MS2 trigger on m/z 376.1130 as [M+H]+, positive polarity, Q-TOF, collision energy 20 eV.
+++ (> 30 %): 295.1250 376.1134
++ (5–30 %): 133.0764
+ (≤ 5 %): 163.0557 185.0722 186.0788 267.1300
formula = C18H18FN3O3S
name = 2-(2-fluorophenyl)-N-(1-sulfamoyl-2,3-dihydro-1H-indol-6-yl)cyclopropane-1-carboxamide
smiles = NS(=O)(=O)N1CCc2ccc(NC(=O)C3CC3c3ccccc3F)cc21
